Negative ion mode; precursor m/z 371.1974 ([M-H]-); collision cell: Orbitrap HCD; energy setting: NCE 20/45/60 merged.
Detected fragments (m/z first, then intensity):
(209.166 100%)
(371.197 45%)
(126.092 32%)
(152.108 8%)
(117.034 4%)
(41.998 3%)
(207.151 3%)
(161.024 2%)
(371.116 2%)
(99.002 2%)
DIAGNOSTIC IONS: 41.998 = cyanate
FORMULA: C21H28N2O4
SMILES: O=C(O)c1ccc(CC(=O)N2CCC(NC(=O)C3CCCCC3)CC2)cc1
